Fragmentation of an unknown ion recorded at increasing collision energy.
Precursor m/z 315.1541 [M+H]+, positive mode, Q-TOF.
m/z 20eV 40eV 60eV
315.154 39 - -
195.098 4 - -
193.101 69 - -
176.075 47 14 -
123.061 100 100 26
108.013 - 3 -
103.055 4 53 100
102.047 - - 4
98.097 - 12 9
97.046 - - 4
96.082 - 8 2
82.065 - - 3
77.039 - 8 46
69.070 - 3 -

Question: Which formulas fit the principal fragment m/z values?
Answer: 176.075 C7H14NO2S+, 123.061 C8H8F+, 98.097 C6H12N+, 77.039 C6H5+
Question: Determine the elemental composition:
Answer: C15H23FN2O2S
Question: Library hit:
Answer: N-[1-(2-fluorophenyl)ethyl]-1-methanesulfonyl-3-methylpiperidin-4-amine
Question: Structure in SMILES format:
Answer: CC(NC1CCN(S(C)(=O)=O)CC1C)c1ccccc1F
